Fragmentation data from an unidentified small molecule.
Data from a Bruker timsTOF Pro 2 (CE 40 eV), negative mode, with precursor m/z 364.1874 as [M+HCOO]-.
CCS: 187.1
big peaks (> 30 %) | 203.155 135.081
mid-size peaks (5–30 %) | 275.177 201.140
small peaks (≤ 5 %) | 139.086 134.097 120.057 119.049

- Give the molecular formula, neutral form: C17H25N3O3
- SMILES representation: CC(Oc1cccc(C(C)C)c1)C(=O)NC1CCN(C(N)=O)C1
- Assigned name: 3-{2-[3-(propan-2-yl)phenoxy]propanamido}pyrrolidine-1-carboxamide
